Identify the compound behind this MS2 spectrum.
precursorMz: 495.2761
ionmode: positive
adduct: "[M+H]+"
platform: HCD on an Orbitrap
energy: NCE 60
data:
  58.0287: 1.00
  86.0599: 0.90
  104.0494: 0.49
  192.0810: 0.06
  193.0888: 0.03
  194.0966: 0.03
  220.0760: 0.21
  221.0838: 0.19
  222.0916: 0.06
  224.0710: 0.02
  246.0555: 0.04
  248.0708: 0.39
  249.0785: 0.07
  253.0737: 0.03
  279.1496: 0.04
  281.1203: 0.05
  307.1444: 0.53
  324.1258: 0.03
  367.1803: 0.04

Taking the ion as [M+H]+, the neutral mass is 495.2761 - 1.0073 = 494.2688 Da.
Mass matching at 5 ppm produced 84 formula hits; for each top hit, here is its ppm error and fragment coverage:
C28H35FN4O3 -1.0 ppm, 98%
C31H34N4O2 +1.3 ppm, 99%
C29H39N2O3P -2.0 ppm, 98%
C30H39ClN2O2 -2.4 ppm, 96%
Formula C31H34N4O2 matches the most product ion signal (+1.3 ppm, 17 rings plus double bonds).
Main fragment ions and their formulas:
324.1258 C22H16N2O+, loss of C9H19N2O
248.0708 C16H10NO2+, loss of C15H25N3
246.0555 C16H8NO2+, loss of C15H27N3
220.0760 C15H10NO+, loss of C16H25N3O
193.0888 C14H11N+, loss of C17H24N3O2
192.0810 C14H10N+, loss of C17H25N3O2
104.0494 C7H6N+, loss of C24H29N3O2
86.0599 C4H8NO+, loss of C27H27N3O
58.0287 C2H4NO+, loss of C29H31N3O
Fragment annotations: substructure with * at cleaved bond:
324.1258 *Cc1ccc(N=C(c2ccccc2)c2c(O)[nH]c3cc(*)ccc23)cc1
193.0888 *Cc1ccc(N=C(*)c2ccccc2)cc1
192.0810 *Cc1ccc(N=C(*)c2ccccc2)cc1
104.0494 *N=C(*)c1ccccc1
These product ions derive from CCN(C)C(=O)c1ccc2c(C(=Nc3ccc(CN4CCCCC4)cc3)c3ccccc3)c(O)[nH]c2c1, molecular formula C31H34N4O2.
